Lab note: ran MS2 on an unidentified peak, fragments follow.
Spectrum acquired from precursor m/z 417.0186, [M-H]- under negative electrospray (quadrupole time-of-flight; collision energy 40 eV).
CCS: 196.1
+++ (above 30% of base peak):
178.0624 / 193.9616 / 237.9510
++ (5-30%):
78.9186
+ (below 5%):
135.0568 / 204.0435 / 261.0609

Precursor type [M-H]-; M(neutral) = 417.0186 + 1.0073 = 418.0259 Da.
Allowing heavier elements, C17H15BrN4O4 fits at -4.3 ppm (RDBE 12).
Fragment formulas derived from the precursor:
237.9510 C9H5BrNO2-, loss of C8H9N3O2
193.9616 C8H5BrN-, loss of C9H9N3O4
178.0624 C8H8N3O2-, loss of C9H6BrNO2
135.0568 C7H7N2O-, loss of C10H7BrN2O3
78.9186 Br-, loss of C17H14N4O4; bromide
Annotated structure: 5-{2-[(3-bromophenyl)formamido]acetamido}benzene-1,3-dicarboxamide (C17H15BrN4O4), NC(=O)c1cc(NC(=O)CNC(=O)c2cccc(Br)c2)cc(C(N)=O)c1
